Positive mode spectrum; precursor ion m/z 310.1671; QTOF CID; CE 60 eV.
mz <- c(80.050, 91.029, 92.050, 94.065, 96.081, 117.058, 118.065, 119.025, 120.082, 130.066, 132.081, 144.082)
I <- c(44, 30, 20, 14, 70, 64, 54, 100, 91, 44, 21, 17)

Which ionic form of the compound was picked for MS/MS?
[M+H]+
Assigned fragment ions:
120.082 C8H10N+, 119.025 C6H3N2O+, 96.081 C6H10N+
The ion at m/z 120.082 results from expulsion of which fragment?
C9H10N4O
Assigned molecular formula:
C17H19N5O
Q: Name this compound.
4-cyano-N-{[(2R,3S)-1-methyl-2-(pyridin-3-yl)pyrrolidin-3-yl]methyl}-1H-pyrrole-2-carboxamide
Structure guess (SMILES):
CN1CCC(CNC(=O)c2cc(C#N)c[nH]2)C1c1cccnc1
